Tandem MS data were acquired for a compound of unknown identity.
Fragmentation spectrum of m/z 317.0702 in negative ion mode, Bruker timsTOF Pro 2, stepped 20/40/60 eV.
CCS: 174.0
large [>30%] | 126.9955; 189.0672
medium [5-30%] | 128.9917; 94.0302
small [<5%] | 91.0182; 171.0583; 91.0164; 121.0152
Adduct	[M-H]-
Formula	C16H15ClN2O3
Smiles	O=C(c1ccncc1O)N1CCC(Oc2cccc(Cl)c2)C1
